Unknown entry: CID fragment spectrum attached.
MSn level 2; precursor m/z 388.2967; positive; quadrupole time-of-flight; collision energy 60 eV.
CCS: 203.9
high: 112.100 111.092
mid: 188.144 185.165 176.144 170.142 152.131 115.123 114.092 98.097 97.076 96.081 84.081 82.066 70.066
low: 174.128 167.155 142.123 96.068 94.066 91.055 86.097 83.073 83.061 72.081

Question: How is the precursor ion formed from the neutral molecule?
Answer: [M+H]+
Question: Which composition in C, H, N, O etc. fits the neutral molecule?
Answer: C23H37N3O2
Question: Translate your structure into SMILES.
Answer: CC1CN(CC(=O)N2CCC(Cc3ccccc3)CC2)CCN1CC(C)(C)O
